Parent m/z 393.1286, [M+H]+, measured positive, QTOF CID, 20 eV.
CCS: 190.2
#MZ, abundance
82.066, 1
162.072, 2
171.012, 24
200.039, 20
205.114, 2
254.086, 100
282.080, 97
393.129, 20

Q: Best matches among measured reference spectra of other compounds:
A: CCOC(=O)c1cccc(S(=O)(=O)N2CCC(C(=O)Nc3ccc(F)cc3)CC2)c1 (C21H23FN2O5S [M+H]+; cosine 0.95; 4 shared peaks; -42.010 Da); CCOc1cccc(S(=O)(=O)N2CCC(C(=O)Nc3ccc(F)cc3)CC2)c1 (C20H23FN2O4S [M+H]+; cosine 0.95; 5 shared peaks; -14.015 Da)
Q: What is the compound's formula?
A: C19H21FN2O4S
Q: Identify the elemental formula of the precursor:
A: C19H22FN2O4S+
Q: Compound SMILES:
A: COc1ccc(S(=O)(=O)N2CCC(C(=O)Nc3ccc(F)cc3)CC2)cc1
